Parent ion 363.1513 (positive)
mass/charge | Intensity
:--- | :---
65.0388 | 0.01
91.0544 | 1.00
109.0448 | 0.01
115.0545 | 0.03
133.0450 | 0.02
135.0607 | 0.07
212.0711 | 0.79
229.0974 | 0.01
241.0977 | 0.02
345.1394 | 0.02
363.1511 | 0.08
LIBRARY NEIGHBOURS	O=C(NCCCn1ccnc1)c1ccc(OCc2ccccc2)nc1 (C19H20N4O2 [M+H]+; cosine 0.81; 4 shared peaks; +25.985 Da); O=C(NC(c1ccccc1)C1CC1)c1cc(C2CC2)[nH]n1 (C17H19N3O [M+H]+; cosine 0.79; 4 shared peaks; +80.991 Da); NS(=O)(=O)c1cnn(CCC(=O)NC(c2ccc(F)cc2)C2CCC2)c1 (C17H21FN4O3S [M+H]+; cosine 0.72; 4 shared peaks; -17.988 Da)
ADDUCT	[M+H]+
FORMULA	C22H19FN2O2
PRECURSOR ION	C22H20FN2O2+
FRAGMENTS	212.0711 C13H10NO2+, 135.0607 C9H8F+, 115.0545 C9H7+, 91.0544 C7H7+
GROUPS	amide; benzene ring; pyridine; aryl fluoride
SMILES	O=C(NC1CC1c1cccc(F)c1)c1cccn(Cc2ccccc2)c1=O
NAME	1-benzyl-N-[2-(3-fluorophenyl)cyclopropyl]-2-oxo-1,2-dihydropyridine-3-carboxamide
INSTRUMENT	Bruker timsTOF Pro 2
COLLISION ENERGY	stepped 20/40/60 eV
CCS	194.5
